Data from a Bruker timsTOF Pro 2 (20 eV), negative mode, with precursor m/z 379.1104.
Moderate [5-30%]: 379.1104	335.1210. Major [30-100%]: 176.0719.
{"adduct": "[M-H]-", "neutral_mass": "380.1172", "candidate_formulas": "C13H19ClF2N6O3 (+0.4 ppm), C21H17FN2O4 (+1.2 ppm), C15H21N6O2PS (-2.0 ppm), C17H21F4O3P (+3.2 ppm), C16H17F5N2O3 (+4.6 ppm); 152 CHNOPSFCl formulas within 10 ppm", "formula": "C21H17FN2O4", "neutral_losses": "CO2 (carbon dioxide) to 335.1210", "smiles": "O=C(Cc1coc(-c2ccc(F)cc2)n1)N1Cc2ccccc2CC1C(=O)O"}
